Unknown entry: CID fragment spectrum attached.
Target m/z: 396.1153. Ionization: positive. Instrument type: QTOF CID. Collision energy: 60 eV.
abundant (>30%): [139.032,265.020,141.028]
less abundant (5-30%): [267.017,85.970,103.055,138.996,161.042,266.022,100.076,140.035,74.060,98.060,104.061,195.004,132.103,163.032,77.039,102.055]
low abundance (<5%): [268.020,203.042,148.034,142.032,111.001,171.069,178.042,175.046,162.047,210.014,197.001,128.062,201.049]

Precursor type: [M+H]+
Uncharged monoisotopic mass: 395.1070
Molecular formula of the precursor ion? C18H23ClN3O3S+
Q: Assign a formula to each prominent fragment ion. 265.020 C12H10ClN2OS+, 139.032 C8H8Cl+, 138.996 C5H3N2OS+, 132.103 C6H14NO2+, 103.055 C8H7+, 100.076 C5H10NO+, 98.060 C5H8NO+, 74.060 C3H8NO+
Which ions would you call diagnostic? 100.076 = methylene-morpholinium, 77.039 = phenyl
Molecular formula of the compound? C18H22ClN3O3S
What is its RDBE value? 9
Which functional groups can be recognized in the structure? methoxy, urea, benzene ring, morpholine, thiazole, aryl chloride
Write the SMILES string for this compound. COCC1CN(C(=O)Nc2ncc(Cc3ccc(C)c(Cl)c3)s2)CCO1
